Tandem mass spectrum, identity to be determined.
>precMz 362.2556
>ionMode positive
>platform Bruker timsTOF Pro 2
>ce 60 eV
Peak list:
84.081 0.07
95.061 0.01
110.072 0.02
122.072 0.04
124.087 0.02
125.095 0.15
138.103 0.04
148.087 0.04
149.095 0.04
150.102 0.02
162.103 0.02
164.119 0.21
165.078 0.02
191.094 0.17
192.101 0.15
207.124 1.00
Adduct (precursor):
[M+H]+
Which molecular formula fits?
C19H31N5O2
Proposed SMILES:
C(C)(C)c1nnc2n1CC(NC(=O)N1CCCC(OC3CCC3)C1)CC2
